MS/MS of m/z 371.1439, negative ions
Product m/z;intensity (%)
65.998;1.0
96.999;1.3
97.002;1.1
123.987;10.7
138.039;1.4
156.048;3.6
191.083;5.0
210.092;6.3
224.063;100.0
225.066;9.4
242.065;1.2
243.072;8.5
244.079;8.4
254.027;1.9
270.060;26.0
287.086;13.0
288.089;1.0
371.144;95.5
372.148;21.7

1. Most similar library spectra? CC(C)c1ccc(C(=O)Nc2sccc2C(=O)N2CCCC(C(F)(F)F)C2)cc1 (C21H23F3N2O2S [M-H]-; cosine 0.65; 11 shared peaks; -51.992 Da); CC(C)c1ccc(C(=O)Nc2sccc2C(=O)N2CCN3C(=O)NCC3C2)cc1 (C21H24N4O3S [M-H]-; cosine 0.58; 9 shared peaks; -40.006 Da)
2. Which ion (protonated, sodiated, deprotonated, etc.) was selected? [M-H]-
3. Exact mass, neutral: 372.1508
4. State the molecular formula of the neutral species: C20H24N2O3S
5. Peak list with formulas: 287.086 C15H15N2O2S-, 270.060 C15H12NO2S-, 244.079 C14H14NOS-, 243.072 C14H13NOS-, 224.063 C10H12N2O2S-, 156.048 C7H10NOS-, 123.987 C5H2NOS-
6. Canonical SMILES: CC(C)c1ccc(C(=O)Nc2sccc2C(=O)N2CCC(O)CC2)cc1
7. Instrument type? Bruker timsTOF Pro 2
8. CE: 40 eV
9. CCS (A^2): 193.4
